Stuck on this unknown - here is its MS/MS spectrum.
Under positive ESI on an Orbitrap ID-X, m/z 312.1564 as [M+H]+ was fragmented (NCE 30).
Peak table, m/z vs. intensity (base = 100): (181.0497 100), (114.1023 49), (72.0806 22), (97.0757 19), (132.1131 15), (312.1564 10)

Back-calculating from [M+H]+, 312.1564 - 1.0073 yields a neutral mass of 311.1491 Da.
How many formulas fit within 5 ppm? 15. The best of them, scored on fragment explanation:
C15H17N7O -1.1 ppm, 51%
C14H21N3O5 +3.2 ppm, 100%
C12H23F2N3O2S +3.9 ppm, 100%
Parsimony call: C14H21N3O5 (+3.2 ppm, RDBE 6) beats C12H23F2N3O2S, which covers the fragments equally but needs more heteroatom kinds.
Annotated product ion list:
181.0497 C9H9O4+, loss of C5H13N3O
132.1131 C5H14N3O+, loss of C9H8O4
114.1023 C5H12N3+, loss of C9H10O5
97.0757 C5H9N2+, loss of C9H13NO5
Fragment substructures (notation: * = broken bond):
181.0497 *C(=O)c1cc(OC)c(O)c(OC)c1
132.1131 *OCCCCN=C(N)N
114.1023 *CCCCN=C(N)N
Compound: Leonurine. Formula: C14H21N3O5. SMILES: COc1cc(C(=O)OCCCCN=C(N)N)cc(OC)c1O.
Identify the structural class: Benzoic acids and derivatives
